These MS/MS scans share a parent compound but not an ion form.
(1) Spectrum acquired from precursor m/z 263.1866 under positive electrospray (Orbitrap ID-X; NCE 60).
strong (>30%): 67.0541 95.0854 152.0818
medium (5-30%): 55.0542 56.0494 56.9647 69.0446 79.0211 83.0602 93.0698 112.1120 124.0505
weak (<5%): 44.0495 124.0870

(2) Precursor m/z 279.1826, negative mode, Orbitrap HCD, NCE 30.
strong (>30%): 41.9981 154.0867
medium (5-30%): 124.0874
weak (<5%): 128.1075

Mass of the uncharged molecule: 280.1899 from 263.1866 as [M+H-H2O]+; 280.1899 from 279.1826 as [M-H]-.
Which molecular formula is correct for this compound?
C14H24N4O2
Which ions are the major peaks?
from the [M+H-H2O]+ precursor, 152.0818 C7H10N3O+; 95.0854 C7H11+; 93.0698 C7H9+; 67.0541 C5H7+; 55.0542 C4H7+
Connectivity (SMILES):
CCc1nn(C)cc1NC(=O)NCC1(O)CCCCC1
